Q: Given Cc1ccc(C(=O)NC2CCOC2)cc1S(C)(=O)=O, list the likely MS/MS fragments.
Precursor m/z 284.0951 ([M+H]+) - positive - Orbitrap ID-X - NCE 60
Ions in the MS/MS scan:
197.0261 = 100 "C9H9O3S+"
187.0419 = 7
154.0077 = 11 "C7H6O2S+"
123.0257 = 6 "C7H7S+"
122.0357 = 29
121.0642 = 19 "C8H9O+"
120.0564 = 6 "C8H8O+"
118.0408 = 31 "C8H6O+"
107.0485 = 11
105.0330 = 8 "C7H5O+"
95.0486 = 19
94.0408 = 19
93.0694 = 8 "C7H9+"
93.0330 = 7
92.0616 = 10 "C7H8+"
91.0537 = 17 "C7H7+"
90.0459 = 18 "C7H6+"
79.0538 = 20
67.0538 = 10
65.0382 = 30
